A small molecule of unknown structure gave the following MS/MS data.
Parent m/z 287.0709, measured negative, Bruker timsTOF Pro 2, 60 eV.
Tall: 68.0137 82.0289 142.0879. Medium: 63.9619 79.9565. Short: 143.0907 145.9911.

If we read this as [M-H]-, the neutral should be 287.0709 + 1.0073 = 288.0782 Da.
Note: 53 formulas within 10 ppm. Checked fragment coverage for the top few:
C11H16N2O5S +0.6 ppm, 100%
C9H18F2N2O2S2 +1.4 ppm, 95%
C8H17FN2O6S -3.3 ppm, 100%
C9H13FN6O2S -8.0 ppm, 93%
Tie-break: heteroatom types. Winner C11H16N2O5S (+0.6 ppm, RDBE 5); runner-up C8H17FN2O6S needs more element kinds.
Reading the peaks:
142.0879 C7H12NO2-, loss of C4H3NO3S
82.0289 C4H4NO-, loss of C7H11NO4S
79.9565 O3S-, loss of C11H15N2O2
68.0137 C3H2NO-, loss of C8H13NO4S
63.9619 O2S-, loss of C11H15N2O3
Possible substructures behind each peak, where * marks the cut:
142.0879 *N1CCCC(C)C1C(=O)O
82.0289 *Cc1ccon1
68.0137 *c1ccon1
Correct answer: O=S(=O)(Cc1ccon1)N1CCCC(C)C1C(=O)O with formula C11H16N2O5S
